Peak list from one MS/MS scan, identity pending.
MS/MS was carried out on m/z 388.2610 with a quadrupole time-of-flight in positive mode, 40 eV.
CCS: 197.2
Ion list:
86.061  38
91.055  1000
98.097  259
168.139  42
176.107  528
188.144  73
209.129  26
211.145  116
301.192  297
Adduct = [M+H]+
Neutral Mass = 387.2522
Neutral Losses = C4H9NO (morpholine) to 301.192
Diagnostic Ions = 91.055 = benzyl/tropylium
Formula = C22H33N3O3
Groups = amide, tertiary amine, benzene ring, morpholine
Smiles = C(c1ccccc1)N1CCOC(C(=O)NC2(C(=O)NCCC)CCCCC2)C1
